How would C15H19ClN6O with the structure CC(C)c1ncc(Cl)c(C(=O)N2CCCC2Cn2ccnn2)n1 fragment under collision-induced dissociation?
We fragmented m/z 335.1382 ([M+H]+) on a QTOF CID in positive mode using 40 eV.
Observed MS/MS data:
85.980	7
110.061	6	C6H8NO+
112.991	61	C4H2ClN2+
155.037	100	C7H8ClN2+
157.053	5	C7H10ClN2+
169.054	2
183.033	4	C8H8ClN2O+
202.135	5	C12H16N3+
212.058	2	C9H11ClN3O+
238.111	26	C12H17ClN3+
266.106	68	C13H17ClN3O+
